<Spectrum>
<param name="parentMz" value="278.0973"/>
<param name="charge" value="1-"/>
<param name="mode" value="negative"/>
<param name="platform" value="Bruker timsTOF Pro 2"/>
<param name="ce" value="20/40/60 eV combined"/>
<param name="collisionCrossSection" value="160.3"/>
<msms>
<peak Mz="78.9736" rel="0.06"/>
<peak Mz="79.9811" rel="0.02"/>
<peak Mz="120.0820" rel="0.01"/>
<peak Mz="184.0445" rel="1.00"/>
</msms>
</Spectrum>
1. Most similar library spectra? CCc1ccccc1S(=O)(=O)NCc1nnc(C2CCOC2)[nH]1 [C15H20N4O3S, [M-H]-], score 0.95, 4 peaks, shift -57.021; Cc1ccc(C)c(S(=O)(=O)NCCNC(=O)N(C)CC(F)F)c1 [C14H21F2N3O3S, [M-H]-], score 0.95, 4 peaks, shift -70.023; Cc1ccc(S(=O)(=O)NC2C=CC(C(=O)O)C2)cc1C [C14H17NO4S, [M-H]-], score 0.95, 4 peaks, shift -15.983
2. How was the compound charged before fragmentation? [M-H]-
3. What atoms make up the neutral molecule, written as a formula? C13H17N3O2S
4. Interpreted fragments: 184.0445 C8H10NO2S-; 78.9736 HNO2S-
5. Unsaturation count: 7
6. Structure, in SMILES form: c1cc(C(C)NS(=O)(=O)c2ccccc2CC)n[nH]1
